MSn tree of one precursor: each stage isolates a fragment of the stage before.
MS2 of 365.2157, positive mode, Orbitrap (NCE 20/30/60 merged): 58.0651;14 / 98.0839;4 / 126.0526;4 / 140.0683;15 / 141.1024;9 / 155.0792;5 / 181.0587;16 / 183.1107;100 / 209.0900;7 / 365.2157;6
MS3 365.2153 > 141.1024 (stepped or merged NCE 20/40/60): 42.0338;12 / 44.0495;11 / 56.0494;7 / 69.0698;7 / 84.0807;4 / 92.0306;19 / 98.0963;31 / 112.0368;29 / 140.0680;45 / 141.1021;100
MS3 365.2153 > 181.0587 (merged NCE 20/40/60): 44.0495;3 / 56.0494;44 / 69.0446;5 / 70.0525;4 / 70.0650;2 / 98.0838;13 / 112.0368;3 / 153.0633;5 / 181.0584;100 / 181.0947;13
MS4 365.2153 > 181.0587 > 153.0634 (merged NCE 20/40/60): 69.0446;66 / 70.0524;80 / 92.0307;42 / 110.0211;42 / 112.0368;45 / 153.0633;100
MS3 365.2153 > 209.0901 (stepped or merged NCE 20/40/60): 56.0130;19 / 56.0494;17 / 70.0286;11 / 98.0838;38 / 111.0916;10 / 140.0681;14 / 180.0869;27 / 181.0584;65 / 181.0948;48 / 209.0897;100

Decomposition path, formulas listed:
C16H28F3N4O2+ -(C9H15F3N2O)-> C7H13N2O+
C16H28F3N4O2+ -(C10H20N2O)-> C6H8F3N2O+ -(CO)-> C5H8F3N2+
C16H28F3N4O2+ -(C8H16N2O)-> C8H12F3N2O+
1. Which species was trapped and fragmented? [M+H]+
2. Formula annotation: C16H27F3N4O2
3. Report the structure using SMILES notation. CC(=O)N1CCC(CNC(=O)N2CCCN(CC(F)(F)F)CC2)CC1
